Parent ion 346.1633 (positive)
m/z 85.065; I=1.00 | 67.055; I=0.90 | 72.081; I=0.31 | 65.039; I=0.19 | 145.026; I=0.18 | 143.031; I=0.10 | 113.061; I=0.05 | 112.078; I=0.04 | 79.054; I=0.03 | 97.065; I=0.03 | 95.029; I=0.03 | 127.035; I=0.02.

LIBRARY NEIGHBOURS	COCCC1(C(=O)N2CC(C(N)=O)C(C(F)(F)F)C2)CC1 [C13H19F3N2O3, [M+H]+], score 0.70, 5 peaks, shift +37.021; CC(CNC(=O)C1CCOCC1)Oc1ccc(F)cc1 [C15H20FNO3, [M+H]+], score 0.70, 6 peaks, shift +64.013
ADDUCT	[M+H]+
FORMULA	C17H22F3NO3
FRAGMENTS	145.026 C7H4F3+; 113.061 C6H9O2+; 85.065 C5H9O+; 72.081 C4H10N+; 67.055 C5H7+
SMILES	CCC(CNC(=O)C1CCOCC1)Oc1cccc(C(F)(F)F)c1
INSTRUMENT	Bruker timsTOF Pro 2
COLLISION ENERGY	60 eV
CCS	178.6
